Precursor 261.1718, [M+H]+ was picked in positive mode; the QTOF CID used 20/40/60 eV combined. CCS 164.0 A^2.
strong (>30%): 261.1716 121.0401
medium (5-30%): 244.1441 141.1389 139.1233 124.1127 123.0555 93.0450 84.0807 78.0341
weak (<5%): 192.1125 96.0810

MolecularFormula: C14H20N4O
Q: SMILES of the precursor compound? CC1CN2CCCC2CN1C(=O)c1cnccc1N
Name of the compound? 3-{3-methyl-octahydropyrrolo[1,2-a]pyrazine-2-carbonyl}pyridin-4-amine
